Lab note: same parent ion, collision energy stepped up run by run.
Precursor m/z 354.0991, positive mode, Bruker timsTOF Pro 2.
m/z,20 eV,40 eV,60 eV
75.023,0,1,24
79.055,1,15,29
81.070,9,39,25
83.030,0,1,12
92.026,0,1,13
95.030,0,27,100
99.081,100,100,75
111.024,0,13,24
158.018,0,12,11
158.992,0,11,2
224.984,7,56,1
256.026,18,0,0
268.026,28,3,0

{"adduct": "[M+H]+", "fragments": "268.026 C9H9F3NO3S+, 256.026 C8H9F3NO3S+, 224.984 C7H4F3O3S+, 99.081 C6H11O+, 92.026 C6H4O+, 81.070 C6H9+, 79.055 C6H7+, 75.023 C6H3+", "formula": "C14H18F3NO4S", "smiles": "N(C)(CC1CCOCC1)S(=O)(=O)c1ccccc1OC(F)(F)F", "name": "N-methyl-N-[(oxan-4-yl)methyl]-2-(trifluoromethoxy)benzene-1-sulfonamide"}
